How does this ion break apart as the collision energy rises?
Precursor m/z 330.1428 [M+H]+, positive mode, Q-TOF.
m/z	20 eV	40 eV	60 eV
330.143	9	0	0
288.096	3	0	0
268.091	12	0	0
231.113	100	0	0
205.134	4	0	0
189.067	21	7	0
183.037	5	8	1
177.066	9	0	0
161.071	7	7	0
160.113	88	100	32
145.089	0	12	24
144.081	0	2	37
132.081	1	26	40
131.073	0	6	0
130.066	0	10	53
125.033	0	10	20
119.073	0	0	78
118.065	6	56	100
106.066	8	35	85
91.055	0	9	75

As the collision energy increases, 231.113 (C13H15N2O2+) gives way to 118.065 (C8H8N+) as the dominant ion.
MS2 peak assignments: 268.091 C12H12F2N3O2+, 231.113 C13H15N2O2+, 189.067 C10H9N2O2+, 145.089 C10H11N+, 144.081 C10H10N+, 132.081 C9H10N+, 130.066 C9H8N+, 125.033 C3H4F3N2+. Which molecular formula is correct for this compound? C15H18F3N3O2. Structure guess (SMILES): C(C1CC1)N(CC(=O)NC(=O)NCC(F)(F)F)c1ccccc1. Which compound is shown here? 1-{2-[(cyclopropylmethyl)(phenyl)amino]acetyl}-3-(2,2,2-trifluoroethyl)urea.
